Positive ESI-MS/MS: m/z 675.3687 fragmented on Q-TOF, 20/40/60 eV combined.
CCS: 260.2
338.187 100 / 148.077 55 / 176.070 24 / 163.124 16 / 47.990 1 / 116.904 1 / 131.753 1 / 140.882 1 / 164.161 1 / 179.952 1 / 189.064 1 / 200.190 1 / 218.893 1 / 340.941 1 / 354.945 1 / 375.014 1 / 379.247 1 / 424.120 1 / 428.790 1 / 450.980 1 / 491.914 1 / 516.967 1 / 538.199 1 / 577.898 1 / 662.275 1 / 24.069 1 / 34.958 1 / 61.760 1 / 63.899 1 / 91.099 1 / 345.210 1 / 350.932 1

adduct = [2M+H]+
formula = C20H23N3O2
fragments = 338.187 C20H24N3O2+, 176.070 C10H10NO2+, 163.124 C10H15N2+, 148.077 C9H10NO+
smiles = O=C(C1NCCOc2ccccc21)N1CCC(c2ccncc2)CC1
